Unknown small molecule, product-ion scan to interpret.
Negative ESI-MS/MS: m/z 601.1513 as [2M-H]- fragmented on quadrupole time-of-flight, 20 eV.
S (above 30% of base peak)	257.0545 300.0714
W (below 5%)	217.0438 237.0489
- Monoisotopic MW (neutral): 301.0787
- Major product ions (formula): 300.0714 C11H9F3N5O2-
- what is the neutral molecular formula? C11H10F3N5O2
- What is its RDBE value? 8
- Deduced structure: O=C(CCC(F)(F)F)Nc1ccc(-n2nn[nH]c2=O)cc1
- Chemical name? 4,4,4-trifluoro-N-[4-(5-oxo-4,5-dihydro-1H-1,2,3,4-tetrazol-1-yl)phenyl]butanamide
